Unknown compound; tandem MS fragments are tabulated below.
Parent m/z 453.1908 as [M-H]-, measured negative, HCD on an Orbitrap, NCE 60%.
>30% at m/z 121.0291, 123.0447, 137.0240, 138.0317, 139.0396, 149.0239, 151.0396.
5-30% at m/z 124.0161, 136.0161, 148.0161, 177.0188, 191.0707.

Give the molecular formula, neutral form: C26H30O7
Which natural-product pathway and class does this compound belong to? Shikimates and Phenylpropanoids > Flavonoids
Structure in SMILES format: C=C(C)C(CC=C(C)C)Cc1c(O)cc(OC)c2c1OC(c1ccc(O)cc1O)C(O)C2=O
Structure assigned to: Kushenol I
